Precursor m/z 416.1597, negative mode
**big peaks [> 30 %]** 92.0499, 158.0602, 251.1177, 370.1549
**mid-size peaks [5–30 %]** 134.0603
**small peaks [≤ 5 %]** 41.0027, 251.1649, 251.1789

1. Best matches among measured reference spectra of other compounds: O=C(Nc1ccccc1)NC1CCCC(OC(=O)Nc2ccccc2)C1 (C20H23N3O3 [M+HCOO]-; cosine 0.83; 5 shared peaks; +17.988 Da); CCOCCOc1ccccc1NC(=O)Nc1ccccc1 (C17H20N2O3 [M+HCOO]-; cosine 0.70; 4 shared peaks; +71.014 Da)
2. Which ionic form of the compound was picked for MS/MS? [M+HCOO]-
3. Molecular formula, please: C23H21N3O2
4. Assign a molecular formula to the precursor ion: C24H22N3O4-
5. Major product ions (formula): 370.1549 C23H20N3O2-, 251.1177 C16H15N2O-, 158.0602 C10H8NO-, 134.0603 C8H8NO-, 92.0499 C6H6N-
6. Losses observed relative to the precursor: CH2O2 (formic acid from the adduct) to 370.1549
7. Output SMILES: CC1(CC(=O)Nc2ccccc2)Nc2ccccc2C(=O)N1c1ccccc1
8. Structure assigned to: 2-(2-Methyl-4-oxo-3-phenyl-1,2,3,4-tetrahydro-2-quinazolinyl)-N-phenylacetamide
9. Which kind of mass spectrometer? Orbitrap ID-X
10. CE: stepped or merged NCE 15/20/60
